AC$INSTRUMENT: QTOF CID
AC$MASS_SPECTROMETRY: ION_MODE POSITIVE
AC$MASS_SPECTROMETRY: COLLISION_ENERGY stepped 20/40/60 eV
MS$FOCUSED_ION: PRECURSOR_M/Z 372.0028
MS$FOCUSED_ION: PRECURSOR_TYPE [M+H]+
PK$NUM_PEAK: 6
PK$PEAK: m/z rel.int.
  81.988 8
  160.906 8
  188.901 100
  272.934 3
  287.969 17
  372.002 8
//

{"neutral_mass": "370.9939", "precursor_ion": "C13H15BrN3O3S+", "formula": "C13H14BrN3O3S", "groups": "amide, methoxy, pyrrolidine, thiophene, aryl bromide", "smiles": "COC1CC(c2nnc(C)o2)N(C(=O)c2csc(Br)c2)C1"}
